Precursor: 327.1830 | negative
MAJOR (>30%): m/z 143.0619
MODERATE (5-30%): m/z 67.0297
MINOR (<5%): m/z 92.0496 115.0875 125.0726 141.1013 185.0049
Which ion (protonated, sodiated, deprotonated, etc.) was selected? [M-H]-
MONOISOTOPIC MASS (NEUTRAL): 328.1899
Which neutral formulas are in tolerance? C18H24N4O2 (+1.1 ppm), C14H20N10 (+9.3 ppm), C10H25FN6O5 (+9.8 ppm); 31 CHNOPSFCl formulas within 10 ppm
What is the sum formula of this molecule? C18H24N4O2
Structure, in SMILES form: C(C)(=O)NC(C(=O)NC(C)c1ccc(-n2ccnc2)cc1)C(C)C
Instrument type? Bruker timsTOF Pro 2
Collision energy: 60 eV
CCS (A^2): 187.8
